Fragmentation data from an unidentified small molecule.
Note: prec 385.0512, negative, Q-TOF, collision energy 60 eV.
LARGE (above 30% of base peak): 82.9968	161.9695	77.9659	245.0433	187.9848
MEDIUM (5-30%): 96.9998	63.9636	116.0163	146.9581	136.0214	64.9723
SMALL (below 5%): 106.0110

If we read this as [M-H]-, the neutral should be 385.0512 + 1.0073 = 386.0585 Da.
formula_candidates=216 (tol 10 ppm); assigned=C13H17F3N2O4S2; error=+0.8 ppm; rdbe=5
Fragment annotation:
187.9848 C6H6NO2S2-, loss of C7H10F3NO2
146.9581 C4H3O2S2-, loss of C9H13F3N2O2
136.0214 C4H4F2NO2-, loss of C9H12FNO2S2
77.9659 NO2S-, loss of C13H16F3NO2S
63.9636 O2S-, loss of C13H16F3N2O2S
Substructure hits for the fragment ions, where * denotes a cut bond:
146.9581 *S(=O)(=O)c1cccs1
77.9659 *NS(*)(=O)=O
Compound: O=C(COCC(F)(F)F)N1CCC(NS(=O)(=O)c2cccs2)CC1; Formula: C13H17F3N2O4S2
